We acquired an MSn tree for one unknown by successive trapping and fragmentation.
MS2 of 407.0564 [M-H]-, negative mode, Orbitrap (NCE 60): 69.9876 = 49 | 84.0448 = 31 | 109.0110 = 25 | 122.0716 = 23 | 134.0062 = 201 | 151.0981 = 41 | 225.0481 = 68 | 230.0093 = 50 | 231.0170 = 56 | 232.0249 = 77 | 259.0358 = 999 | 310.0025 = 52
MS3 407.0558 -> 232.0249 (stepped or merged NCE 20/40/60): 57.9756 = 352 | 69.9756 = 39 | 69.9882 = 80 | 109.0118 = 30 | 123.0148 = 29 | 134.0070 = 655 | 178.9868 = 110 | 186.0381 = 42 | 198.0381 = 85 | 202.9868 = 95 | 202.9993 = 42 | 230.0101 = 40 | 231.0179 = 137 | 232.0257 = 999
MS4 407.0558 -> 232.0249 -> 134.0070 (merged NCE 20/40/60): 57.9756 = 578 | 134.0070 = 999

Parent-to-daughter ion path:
C18H19N2O3S3- -(C6H9NO3S)-> C12H10NS2- -(C5H6S)-> C7H4NS-
FORMULA	C18H20N2O3S3
SMILES	CSc1ccccc1NS(=O)(=O)c1cc2c(s1)CCN(C(=O)C1CC1)C2
NAME	5-CYCLOPROPANECARBONYL-N-[2-(METHYLSULFANYL)PHENYL]-4H,5H,6H,7H-THIENO[3,2-C]PYRIDINE-2-SULFONAMIDE
